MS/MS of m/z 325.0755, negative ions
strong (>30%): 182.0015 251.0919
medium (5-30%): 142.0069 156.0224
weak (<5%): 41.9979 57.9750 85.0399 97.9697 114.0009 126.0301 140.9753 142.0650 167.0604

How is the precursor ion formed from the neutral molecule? [M-H]-. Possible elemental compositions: C13H20F2O3S2 (+1.8 ppm), C12H19FO7S (-2.4 ppm), C16H14N4O2S (-3.0 ppm), C16H11FN4O3 (+3.9 ppm); 40 CHNOPSFCl formulas within 5 ppm. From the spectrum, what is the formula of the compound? C16H14N4O2S. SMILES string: Cc1n[nH]c(SCC(=O)Nc2ccc3ccccc3c2)nc1=O. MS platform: Orbitrap ID-X. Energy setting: NCE 30%.
